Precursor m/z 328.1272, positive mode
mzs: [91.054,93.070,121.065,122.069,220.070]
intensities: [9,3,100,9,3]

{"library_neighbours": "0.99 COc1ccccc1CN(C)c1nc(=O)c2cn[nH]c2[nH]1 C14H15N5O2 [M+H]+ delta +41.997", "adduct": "[M+H]+", "neutral_mass": "327.1195", "formula": "C15H16F3N3O2", "precursor_ion": "C15H17F3N3O2+", "fragments": "121.065 C8H9O+; 91.054 C7H7+", "diagnostic_ions": "91.054 = benzyl/tropylium", "rdbe": "8", "smiles": "c1(N(CCO)Cc2ccccc2OC)nccc(C(F)(F)F)n1", "instrument": "Bruker timsTOF Pro 2", "collision_energy": "20 eV", "ccs": "168.1"}
